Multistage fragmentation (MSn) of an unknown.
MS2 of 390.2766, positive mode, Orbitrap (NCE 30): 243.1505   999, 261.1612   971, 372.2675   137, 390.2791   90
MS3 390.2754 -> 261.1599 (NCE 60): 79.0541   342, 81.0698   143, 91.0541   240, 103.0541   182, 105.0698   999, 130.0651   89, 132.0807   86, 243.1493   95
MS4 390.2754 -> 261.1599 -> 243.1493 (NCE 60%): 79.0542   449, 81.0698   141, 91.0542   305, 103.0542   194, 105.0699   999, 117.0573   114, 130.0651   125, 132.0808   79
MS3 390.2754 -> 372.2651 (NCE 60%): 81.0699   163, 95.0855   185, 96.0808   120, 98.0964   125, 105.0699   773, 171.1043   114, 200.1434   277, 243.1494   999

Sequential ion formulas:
C22H36N3O3+ -(C7H15NO)-> C15H21N2O2+ -(H2O)-> C15H19N2O+
C22H36N3O3+ -(H2O)-> C22H34N3O2+
- What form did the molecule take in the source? [M+H]+
- Proposed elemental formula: C22H35N3O3
- What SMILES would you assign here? CC1CC(CNC(=O)NCC2CCN(CC(O)c3ccccc3)CC2)CCO1
